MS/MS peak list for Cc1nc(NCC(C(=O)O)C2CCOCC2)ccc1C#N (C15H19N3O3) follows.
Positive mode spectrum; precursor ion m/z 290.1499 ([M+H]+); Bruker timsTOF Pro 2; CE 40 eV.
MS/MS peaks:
(146.072 : 100) [C8H8N3+] (134.073 : 3) [C7H8N3+] (119.062 : 2) [C7H7N2+] (117.045 : 15) [C7H5N2+] (95.050 : 8) [C6H7O+] (90.034 : 3) [C6H4N+]
Ion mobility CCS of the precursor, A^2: 170.9
